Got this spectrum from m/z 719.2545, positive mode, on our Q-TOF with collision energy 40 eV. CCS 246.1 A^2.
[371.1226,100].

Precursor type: [2M+Na]+. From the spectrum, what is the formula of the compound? C17H20N2O6.
